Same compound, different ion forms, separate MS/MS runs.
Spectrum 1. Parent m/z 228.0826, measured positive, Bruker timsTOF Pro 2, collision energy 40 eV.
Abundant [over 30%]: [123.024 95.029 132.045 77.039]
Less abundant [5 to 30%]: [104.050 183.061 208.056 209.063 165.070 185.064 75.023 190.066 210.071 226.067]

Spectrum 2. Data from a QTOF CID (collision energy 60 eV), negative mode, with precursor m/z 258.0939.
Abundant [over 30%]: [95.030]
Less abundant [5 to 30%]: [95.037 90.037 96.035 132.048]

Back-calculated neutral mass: 259.1015 from 228.0826 as [M+H-CH3OH]+, 259.1012 from 258.0939 as [M-H]-.
Question: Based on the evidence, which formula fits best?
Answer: C15H14FNO2
Question: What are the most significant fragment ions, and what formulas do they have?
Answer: from the [M-H]- precursor, 95.030 C6H4F-
Question: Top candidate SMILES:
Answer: c1ccc(COC)cc1NC(=O)c1ccc(F)cc1
Question: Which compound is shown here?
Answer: 4-fluoro-N-[3-(methoxymethyl)phenyl]benzamide
